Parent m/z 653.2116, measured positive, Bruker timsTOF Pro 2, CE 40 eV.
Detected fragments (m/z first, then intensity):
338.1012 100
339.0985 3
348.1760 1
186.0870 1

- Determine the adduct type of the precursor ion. [2M+Na]+
- Monoisotopic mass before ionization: 315.1107
- formula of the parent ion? C34H34N2NaO10+
- Elemental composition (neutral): C17H17NO5
- Sum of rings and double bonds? 10
- Structural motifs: carboxylic acid; amide; benzene ring; morpholine; furan
- Suggested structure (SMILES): Cc1ccc(C2COCCN2C(=O)c2ccc(C(=O)O)cc2)o1
- Molecule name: 4-[3-(5-methylfuran-2-yl)morpholine-4-carbonyl]benzoic acid
